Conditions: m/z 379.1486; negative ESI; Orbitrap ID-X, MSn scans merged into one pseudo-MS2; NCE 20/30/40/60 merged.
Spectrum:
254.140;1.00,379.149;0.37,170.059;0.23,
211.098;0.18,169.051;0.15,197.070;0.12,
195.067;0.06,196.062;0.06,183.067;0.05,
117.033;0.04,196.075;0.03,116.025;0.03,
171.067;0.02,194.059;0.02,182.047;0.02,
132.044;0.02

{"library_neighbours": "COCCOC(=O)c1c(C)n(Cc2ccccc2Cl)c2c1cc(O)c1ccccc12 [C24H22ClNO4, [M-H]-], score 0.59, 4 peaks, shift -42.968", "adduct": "[M-H]-", "candidate_formulas": "C14H26ClFN6OS (-0.7 ppm), C12H28ClF2N4O3P (+0.8 ppm), C17H19F3N6O (-3.6 ppm), C11H27ClF2N6O2S (-3.7 ppm), C9H20F4N8O4 (+4.0 ppm); 55 CHNOPSFCl formulas within 5 ppm", "formula": "C17H19F3N6O", "groups": "urea; pyrrolidine; imidazole; trifluoromethyl", "name": "Upadacitinib", "smiles": "CCC1CN(C(=O)NCC(F)(F)F)CC1c1cnc2cnc3[nH]ccc3n12"}
